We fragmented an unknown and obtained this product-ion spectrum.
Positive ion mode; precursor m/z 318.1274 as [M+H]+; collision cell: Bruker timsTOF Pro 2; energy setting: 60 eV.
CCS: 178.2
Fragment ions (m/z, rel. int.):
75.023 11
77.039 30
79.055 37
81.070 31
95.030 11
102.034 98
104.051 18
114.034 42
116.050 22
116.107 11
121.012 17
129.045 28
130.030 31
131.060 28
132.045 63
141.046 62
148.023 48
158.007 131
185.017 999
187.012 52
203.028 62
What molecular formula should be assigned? C16H19N3O2S
Which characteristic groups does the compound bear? alcohol, urea, benzene ring, piperidine
Structure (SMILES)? N(C(=O)N1CCC(CO)CC1)c1csnc1-c1ccccc1
Identified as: 4-(hydroxymethyl)-N-(3-phenyl-1,2-thiazol-4-yl)piperidine-1-carboxamide
